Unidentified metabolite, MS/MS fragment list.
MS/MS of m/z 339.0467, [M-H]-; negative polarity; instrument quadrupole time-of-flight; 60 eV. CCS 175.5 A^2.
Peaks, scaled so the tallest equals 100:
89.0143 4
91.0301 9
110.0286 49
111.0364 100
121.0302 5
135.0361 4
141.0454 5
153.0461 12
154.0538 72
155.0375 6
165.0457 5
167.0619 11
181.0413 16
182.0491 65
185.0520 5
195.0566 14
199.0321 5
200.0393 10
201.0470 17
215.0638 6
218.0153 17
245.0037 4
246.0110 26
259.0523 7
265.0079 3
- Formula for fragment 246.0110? C11H6N2O3S-
- What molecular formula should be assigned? C14H13FN2O5S
- Rings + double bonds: 9
- Substructure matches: ester; methoxy; aniline nitrogen; sulfonamide; benzene ring; pyridine; aryl fluoride
- Suggested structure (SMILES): COC(=O)c1ccc(S(=O)(=O)Nc2ccncc2F)cc1OC
